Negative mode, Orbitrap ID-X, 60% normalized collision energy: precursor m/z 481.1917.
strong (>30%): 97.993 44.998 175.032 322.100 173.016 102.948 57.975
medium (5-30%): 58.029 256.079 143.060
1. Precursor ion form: [M+HCOO]-
2. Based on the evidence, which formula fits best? C24H28N4O2S
3. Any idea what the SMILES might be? Cc1ccc(CNC(=O)c2ccc(-n3ccnc3SCC(=O)NC(C)(C)C)cc2)cc1
